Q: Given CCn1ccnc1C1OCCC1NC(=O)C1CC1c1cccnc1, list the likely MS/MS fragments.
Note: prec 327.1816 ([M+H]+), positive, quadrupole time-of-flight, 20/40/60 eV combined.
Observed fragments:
strong at m/z 164.119 327.182.
medium at m/z 91.054 97.076 109.076 117.057 118.065 137.071 137.108 146.060 152.119 162.103 165.103 182.129 309.171.
weak at m/z 123.089 134.072 135.092 136.090.
